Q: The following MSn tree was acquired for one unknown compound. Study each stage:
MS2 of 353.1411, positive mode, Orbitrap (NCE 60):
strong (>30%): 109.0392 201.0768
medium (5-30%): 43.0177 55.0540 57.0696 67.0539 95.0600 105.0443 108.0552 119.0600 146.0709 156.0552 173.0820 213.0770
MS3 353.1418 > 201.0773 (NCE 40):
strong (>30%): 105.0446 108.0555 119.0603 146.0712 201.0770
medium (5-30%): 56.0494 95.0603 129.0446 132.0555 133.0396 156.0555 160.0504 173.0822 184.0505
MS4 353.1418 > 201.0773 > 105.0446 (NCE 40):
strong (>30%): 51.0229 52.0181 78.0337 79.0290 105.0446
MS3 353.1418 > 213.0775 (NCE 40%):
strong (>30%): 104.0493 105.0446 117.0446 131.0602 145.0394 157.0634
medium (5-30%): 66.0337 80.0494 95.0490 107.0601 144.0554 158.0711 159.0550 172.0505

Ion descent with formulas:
C16H19F2N4O3+ -(C6H10F2O2)-> C10H9N4O+ -(C4H4N2O)-> C6H5N2+
C16H19F2N4O3+ -(C5H10F2O2)-> C11H9N4O+
Adduct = [M+H]+
Formula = C16H18F2N4O3
Smiles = Cc1c(C(=O)Nc2ccc(OC(F)F)nc2)cnn1C1CCOCC1
